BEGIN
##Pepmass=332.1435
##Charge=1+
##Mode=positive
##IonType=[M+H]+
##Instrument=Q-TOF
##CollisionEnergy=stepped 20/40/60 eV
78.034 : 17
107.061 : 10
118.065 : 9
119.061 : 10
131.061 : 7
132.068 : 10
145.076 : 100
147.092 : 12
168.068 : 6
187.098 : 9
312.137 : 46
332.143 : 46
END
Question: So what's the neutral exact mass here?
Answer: 331.1357
Question: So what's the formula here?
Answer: C15H15F2N7
Question: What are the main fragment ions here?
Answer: 312.137 C15H15FN7+; 147.092 C9H11N2+; 145.076 C9H9N2+; 119.061 C7H7N2+; 78.034 C5H4N+
Question: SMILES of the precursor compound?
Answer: FC(F)c1nnc2ccc(NC3CCN(c4ccccn4)C3)nn12
